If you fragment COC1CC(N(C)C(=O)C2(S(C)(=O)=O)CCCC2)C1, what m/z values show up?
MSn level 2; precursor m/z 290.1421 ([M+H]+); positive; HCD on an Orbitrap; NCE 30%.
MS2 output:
{"msms": [[55.054, 24], [67.054, 3], [85.064, 100], [95.049, 12], [126.091, 13], [127.099, 2], [153.114, 4], [167.061, 5], [206.084, 4], [211.981, 4]]}
